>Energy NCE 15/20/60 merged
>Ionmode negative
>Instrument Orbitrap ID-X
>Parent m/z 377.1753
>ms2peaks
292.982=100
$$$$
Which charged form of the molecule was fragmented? [M+Cl]-. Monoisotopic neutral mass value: 342.2056. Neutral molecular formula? C19H26N4O2.
